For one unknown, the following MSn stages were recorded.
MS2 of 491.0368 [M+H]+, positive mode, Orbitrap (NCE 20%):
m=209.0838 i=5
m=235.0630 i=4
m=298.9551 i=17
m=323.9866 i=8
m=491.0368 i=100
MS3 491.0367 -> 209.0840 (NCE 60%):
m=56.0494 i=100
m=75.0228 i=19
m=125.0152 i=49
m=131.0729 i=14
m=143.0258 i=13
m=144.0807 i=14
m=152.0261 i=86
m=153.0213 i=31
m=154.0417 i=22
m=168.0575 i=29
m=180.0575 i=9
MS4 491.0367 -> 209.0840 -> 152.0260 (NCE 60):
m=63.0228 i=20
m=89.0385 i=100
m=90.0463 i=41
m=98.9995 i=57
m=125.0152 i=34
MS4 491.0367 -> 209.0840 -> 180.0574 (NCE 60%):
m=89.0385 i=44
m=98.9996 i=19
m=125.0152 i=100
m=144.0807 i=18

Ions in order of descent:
C22H21BrClN2O4+ -(C11H7BrO4)-> C11H14ClN2+ -(C3H7N)-> C8H7ClN+
C22H21BrClN2O4+ -(C11H7BrO4)-> C11H14ClN2+ -(CH3N)-> C10H11ClN+
Give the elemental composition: C22H20BrClN2O4. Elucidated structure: COc1cc(Br)cc2cc(C(=O)N3CCN(c4ccc(C)c(Cl)c4)CC3)c(=O)oc12.
